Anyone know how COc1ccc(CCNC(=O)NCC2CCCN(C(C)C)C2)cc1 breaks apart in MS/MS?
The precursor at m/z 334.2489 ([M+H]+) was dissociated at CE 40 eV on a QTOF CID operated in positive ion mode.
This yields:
tall [over 30%] | 183.150, 141.103
medium [5 to 30%] | 140.144, 98.097, 135.081, 86.097, 96.081, 157.170
short [up to 5%] | 138.128, 81.070, 105.070
CCS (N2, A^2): 172.7
